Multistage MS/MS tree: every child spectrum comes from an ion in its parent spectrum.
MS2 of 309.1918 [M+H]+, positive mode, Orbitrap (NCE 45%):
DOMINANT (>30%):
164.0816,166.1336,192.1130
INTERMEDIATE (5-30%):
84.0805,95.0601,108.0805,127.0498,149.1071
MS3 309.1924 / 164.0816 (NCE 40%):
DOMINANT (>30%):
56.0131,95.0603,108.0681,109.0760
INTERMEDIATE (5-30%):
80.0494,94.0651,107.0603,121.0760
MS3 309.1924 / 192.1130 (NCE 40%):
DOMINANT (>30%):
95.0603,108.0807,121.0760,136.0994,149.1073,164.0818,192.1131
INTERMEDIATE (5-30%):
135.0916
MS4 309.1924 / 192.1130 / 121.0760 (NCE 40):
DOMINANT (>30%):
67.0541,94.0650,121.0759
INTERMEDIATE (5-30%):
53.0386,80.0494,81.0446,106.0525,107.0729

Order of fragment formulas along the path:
C15H25N4O3+, minus C7H15NO2 gives C8H10N3O+
C15H25N4O3+, minus C5H11NO2 gives C10H14N3O+, minus C3H5NO gives C7H9N2+
1. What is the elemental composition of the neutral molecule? C15H24N4O3
2. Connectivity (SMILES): Cn1cncc1C1CCN(C(=O)NCC2COCCO2)CC1
